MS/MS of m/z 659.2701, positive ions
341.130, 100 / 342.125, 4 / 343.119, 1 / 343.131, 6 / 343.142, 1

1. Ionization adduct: [2M+Na]+
2. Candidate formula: C17H22N2O2S
3. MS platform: Bruker timsTOF Pro 2
4. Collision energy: 40 eV
5. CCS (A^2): 262.8
